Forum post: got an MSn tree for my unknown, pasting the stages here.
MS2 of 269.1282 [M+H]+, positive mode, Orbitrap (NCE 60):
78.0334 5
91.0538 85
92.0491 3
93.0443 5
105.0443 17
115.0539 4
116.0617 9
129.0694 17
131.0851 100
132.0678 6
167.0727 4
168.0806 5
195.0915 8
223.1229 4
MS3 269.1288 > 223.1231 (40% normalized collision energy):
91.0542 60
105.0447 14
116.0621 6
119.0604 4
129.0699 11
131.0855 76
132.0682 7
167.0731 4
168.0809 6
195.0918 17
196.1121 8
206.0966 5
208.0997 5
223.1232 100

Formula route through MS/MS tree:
C16H17N2O2+ -(CH2O2)-> C15H15N2+
Which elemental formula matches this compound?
C16H16N2O2
Canonical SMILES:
O=C(O)c1cccc(N2CCC(c3ccccc3)C2)n1
